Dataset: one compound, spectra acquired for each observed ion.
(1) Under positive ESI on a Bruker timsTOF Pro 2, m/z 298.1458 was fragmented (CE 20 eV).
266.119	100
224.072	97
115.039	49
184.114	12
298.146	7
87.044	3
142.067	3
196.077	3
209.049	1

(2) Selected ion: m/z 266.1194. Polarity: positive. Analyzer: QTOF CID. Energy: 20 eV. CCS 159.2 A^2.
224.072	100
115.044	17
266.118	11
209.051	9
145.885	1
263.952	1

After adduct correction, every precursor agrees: 297.1385 from 298.1458 as [M+H]+; 297.1383 from 266.1194 as [M+H-CH3OH]+.
formula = C15H20FNO4
fragments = from the [M+H-CH3OH]+ precursor, 224.072 C11H11FNO3+
smiles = O(C)c1ccc(N(C(=O)CCC(=O)OC)C(C)C)cc1F
